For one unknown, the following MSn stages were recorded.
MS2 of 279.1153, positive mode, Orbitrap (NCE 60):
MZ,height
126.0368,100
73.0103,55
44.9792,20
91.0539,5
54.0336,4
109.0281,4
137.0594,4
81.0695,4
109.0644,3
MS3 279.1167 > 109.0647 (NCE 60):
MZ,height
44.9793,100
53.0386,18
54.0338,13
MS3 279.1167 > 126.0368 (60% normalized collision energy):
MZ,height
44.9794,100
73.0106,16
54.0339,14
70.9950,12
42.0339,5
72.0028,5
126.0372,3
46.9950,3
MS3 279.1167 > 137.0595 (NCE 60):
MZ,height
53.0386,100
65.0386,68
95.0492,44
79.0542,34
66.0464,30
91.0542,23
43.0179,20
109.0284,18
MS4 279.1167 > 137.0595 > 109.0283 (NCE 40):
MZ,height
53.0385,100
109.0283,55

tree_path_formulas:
C14H19N2O2S+ -(C7H10N2OS)-> C7H9O+
C14H19N2O2S+ -(C8H11NO2)-> C6H8NS+
C14H19N2O2S+ -(C6H10N2S)-> C8H9O2+ -(C2H4)-> C6H5O2+
1. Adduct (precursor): [M+H]+
2. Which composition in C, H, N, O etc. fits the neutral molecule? C14H18N2O2S
3. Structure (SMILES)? Cc1csc(C(C)NC(=O)c2occc2C(C)C)n1
4. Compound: N-[1-(4-methyl-1,3-thiazol-2-yl)ethyl]-3-(propan-2-yl)furan-2-carboxamide
